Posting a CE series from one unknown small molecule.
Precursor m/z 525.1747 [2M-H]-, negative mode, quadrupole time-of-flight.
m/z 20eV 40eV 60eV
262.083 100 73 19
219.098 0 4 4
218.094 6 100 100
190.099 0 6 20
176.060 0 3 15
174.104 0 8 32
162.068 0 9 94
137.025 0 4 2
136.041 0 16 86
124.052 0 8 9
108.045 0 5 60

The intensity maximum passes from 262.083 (C12H12N3O4-) at low energy to 218.094 (C11H12N3O2-) at high energy.
1. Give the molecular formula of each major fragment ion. 262.083 C12H12N3O4-, 218.094 C11H12N3O2-, 190.099 C10H12N3O-, 174.104 C10H12N3-, 136.041 C7H6NO2-, 108.045 C6H6NO-
2. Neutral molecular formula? C12H13N3O4
3. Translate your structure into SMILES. Cc1oc(CNC(=O)c2ccnn2C)cc1C(=O)O
